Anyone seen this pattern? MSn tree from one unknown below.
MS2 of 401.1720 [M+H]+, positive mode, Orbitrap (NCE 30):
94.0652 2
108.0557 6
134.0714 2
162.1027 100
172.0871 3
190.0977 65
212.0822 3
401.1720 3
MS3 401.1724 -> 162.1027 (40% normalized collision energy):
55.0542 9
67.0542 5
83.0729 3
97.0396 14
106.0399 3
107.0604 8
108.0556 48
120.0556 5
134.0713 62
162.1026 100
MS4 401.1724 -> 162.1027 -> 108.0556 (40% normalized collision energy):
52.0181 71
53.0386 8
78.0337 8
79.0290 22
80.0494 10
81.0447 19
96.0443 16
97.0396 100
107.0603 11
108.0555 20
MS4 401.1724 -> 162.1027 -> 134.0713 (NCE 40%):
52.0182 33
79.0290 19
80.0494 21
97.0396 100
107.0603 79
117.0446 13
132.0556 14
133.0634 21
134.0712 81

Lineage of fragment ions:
C22H21N6O2+ -(C13H9N3O2)-> C9H12N3+ -(C4H6)-> C5H6N3+
C22H21N6O2+ -(C13H9N3O2)-> C9H12N3+ -(C2H4)-> C7H8N3+
Suggest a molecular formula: C22H20N6O2
Elucidated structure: c1cncc(Oc2ccc(-c3noc(C4CCCN(c5cnccn5)C4)n3)cc2)c1
